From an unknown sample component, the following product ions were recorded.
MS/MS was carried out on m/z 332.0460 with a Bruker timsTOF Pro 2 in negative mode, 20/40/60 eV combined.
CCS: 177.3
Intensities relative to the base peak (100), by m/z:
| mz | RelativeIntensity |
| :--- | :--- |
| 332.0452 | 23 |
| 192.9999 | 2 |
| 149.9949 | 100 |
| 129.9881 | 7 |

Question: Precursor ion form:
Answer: [M-H]-
Question: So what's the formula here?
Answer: C11H13F2N5OS2
Question: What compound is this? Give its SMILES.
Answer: Cc1cnc(C(C)CNC(=O)Nc2nnc(C(F)F)s2)s1
